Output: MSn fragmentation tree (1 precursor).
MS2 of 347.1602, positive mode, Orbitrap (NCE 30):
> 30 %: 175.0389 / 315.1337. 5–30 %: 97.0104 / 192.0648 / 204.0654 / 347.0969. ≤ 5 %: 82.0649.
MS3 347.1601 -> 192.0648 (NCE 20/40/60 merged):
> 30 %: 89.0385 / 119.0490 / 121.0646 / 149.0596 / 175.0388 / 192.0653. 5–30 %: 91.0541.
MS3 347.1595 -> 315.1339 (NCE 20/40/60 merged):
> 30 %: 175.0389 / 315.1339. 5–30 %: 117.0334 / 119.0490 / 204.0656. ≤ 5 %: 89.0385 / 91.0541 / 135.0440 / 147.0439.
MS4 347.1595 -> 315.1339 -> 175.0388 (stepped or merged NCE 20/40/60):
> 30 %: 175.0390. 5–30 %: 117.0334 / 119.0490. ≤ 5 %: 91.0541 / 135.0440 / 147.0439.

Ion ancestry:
C18H23N2O5+ -(C8H13NO2)-> C10H10NO3+
C18H23N2O5+ -(CH4O)-> C17H19N2O4+ -(C7H12N2O)-> C10H7O3+
Question: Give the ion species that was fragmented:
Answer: [M+H]+
Question: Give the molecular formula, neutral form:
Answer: C18H22N2O5
Question: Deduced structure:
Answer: C(NC(=O)c1cc2cccc(OC)c2o1)C1CCN(C(=O)OC)CC1
